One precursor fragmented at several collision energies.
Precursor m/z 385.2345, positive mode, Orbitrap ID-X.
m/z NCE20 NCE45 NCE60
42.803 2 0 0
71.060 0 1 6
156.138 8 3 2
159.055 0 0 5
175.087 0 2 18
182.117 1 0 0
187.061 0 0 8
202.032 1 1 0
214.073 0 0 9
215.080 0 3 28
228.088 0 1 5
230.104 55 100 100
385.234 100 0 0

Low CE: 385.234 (C20H29N6O2+) most intense. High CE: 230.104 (C11H12N5O+) most intense.
Question: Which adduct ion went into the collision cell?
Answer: [M+H]+
Question: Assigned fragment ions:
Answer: 230.104 C11H12N5O+, 175.087 C10H11N2O+
Question: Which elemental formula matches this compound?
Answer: C20H28N6O2
Question: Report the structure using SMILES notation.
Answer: CN(C)c1ncn(-c2cccc(NC(=O)N3CCC(C4CCOCC4)C3)c2)n1
